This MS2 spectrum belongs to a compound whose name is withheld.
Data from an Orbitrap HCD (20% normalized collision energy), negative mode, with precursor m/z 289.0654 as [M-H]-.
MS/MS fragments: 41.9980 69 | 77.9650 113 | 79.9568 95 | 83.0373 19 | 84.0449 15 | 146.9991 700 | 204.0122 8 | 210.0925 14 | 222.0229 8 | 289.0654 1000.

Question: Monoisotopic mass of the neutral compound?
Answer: 290.0725
Question: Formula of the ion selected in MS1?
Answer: C14H13N2O3S-
Question: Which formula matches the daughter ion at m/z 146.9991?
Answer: C4H5NO3S-
Question: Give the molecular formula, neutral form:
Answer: C14H14N2O3S
Question: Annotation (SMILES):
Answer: O=C(NS(=O)(=O)Cc1cccc2cccnc12)C1CC1
